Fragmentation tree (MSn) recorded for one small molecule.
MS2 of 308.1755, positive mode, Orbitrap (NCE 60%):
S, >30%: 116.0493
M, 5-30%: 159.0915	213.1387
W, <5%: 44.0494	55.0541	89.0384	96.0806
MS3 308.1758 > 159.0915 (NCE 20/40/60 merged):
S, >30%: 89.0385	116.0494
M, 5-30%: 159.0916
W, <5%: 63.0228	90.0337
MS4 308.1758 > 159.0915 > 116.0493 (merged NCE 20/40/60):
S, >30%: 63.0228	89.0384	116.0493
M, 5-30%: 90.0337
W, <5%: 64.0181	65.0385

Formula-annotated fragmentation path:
C19H22N3O+ -(C9H11NO)-> C10H11N2+ -(C2H5N)-> C8H6N+
Q: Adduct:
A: [M+H]+
Q: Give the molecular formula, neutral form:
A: C19H21N3O
Q: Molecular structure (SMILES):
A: n1ccc(OCC2CCCN(Cc3ccc(C#N)cc3)C2)cc1
